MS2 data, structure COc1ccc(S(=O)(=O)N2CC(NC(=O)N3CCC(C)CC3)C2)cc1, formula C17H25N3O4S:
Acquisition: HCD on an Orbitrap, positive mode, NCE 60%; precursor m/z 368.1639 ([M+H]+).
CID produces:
strong (>30%): 55.0540 83.0852 167.1180
medium (5-30%): 69.0696 84.0805 95.0489 97.0645 98.0962 123.0439 125.0595 126.0911 135.0551 171.0112 181.1337
weak (<5%): 56.0493 100.1119
